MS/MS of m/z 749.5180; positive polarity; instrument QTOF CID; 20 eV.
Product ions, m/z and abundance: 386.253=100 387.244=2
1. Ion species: [2M+Na]+
2. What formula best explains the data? C19H33N5O2
3. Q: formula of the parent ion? C38H66N10NaO4+
